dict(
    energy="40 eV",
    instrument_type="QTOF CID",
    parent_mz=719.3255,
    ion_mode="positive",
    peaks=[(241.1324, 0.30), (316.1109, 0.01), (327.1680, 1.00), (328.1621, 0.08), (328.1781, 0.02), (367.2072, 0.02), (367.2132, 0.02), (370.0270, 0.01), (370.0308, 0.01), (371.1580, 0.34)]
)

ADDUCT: [2M+Na]+
FORMULA: C18H24N2O5
PRECURSOR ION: C36H48N4NaO10+
GROUPS: carboxylic acid, amide, methoxy, benzene ring, piperidine
SMILES: COC(C)(C(=O)O)C(=O)N1CCC(NC(=O)c2cccc(C)c2)CC1
